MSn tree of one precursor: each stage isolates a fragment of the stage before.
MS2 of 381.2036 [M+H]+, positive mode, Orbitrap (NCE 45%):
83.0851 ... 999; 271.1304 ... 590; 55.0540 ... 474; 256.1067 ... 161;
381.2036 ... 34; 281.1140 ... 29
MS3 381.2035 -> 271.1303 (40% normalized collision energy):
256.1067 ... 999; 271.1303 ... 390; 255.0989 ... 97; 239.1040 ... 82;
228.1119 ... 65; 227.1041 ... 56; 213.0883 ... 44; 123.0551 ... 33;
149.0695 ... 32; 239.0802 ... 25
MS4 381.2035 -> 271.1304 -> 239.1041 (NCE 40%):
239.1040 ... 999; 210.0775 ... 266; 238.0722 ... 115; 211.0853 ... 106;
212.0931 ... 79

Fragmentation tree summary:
C20H25N6O2+ -(C7H10O)-> C13H15N6O+ -(CH4O)-> C12H11N6+
- Which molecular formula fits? C20H24N6O2
- Predicted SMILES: c1(OC)ccc(Nc2ncnc3c2cnn3C)cc1NC(=O)C1CCCCC1
